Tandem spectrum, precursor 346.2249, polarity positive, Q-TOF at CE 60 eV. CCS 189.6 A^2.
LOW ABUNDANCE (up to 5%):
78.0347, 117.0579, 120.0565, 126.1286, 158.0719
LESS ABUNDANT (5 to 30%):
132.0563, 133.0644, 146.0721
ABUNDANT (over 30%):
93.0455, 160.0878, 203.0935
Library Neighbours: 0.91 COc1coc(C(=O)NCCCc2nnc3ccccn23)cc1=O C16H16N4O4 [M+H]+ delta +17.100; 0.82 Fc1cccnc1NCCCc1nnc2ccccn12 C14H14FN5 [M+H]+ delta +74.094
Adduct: [M+H]+
Formula: C18H27N5O2
Rdbe: 8
Smiles: C(=O)(NCCCc1nnc2ccccn12)N1CC(C)(C)OC(C)(C)C1
